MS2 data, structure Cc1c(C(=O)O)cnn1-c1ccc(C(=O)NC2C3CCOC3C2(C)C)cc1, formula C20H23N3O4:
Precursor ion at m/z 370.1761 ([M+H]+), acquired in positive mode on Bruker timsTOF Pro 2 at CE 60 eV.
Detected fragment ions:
202.0747(1.00) "C11H10N2O2+"
229.0617(0.56) "C12H9N2O3+"
158.0834(0.31)
201.0667(0.27) "C11H9N2O2+"
155.0616(0.27) "C10H7N2+"
157.0773(0.26) "C10H9N2+"
130.0656(0.23) "C9H8N+"
185.0712(0.21) "C11H9N2O+"
